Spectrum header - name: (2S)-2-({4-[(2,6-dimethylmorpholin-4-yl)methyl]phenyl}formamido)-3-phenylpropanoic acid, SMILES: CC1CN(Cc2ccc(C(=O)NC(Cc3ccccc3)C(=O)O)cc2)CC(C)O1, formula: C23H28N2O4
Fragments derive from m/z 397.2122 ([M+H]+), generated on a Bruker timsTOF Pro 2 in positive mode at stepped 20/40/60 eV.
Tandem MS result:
peak 90.0470 / 3 <C7H6+>; peak 91.0550 / 4 <C7H7+>; peak 106.0659 / 41 <C7H8N+>; peak 114.0921 / 2 <C6H12NO+>; peak 134.0608 / 32 <C8H8NO+>; peak 147.0684 / 3 <C9H9NO+>; peak 181.1016 / 2; peak 232.1341 / 4 <C14H18NO2+>; peak 238.1233 / 9 <C16H16NO+>; peak 282.1132 / 13 <C17H16NO3+>; peak 397.2136 / 100 <C23H29N2O4+>
